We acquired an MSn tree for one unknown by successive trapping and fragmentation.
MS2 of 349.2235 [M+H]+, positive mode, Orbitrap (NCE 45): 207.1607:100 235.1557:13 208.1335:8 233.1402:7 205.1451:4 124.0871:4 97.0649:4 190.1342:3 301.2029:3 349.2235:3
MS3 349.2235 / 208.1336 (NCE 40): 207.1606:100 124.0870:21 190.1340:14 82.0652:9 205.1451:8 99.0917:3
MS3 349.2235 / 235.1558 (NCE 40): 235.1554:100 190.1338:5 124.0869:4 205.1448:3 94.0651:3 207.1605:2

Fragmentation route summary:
C18H29N4O3+, minus C6H11N3O gives C12H18NO2+
C18H29N4O3+, minus C6H10O2 gives C12H19N4O+
1. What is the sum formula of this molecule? C18H28N4O3
2. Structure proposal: OC(C(=O)N1CCC(c2nnc3n2CCCC3)CC1)C1CCOCC1
